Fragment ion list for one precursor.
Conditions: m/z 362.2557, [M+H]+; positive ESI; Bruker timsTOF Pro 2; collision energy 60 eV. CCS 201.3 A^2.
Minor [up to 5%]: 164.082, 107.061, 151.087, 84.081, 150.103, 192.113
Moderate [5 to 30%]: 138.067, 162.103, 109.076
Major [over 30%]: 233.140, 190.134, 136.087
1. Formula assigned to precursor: C19H32N5O2+
2. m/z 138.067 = C6H8N3O+
3. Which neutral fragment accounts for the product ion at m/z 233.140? C7H15NO
4. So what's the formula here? C19H31N5O2
5. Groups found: aniline nitrogen, urea, piperidine, pyrrolidine, pyrimidine
6. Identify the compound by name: N-[1-(2,6-dimethylpyrimidin-4-yl)piperidin-4-yl]-3-(ethoxymethyl)pyrrolidine-1-carboxamide
7. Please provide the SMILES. CCOCC1CCN(C(=O)NC2CCN(c3cc(C)nc(C)n3)CC2)C1
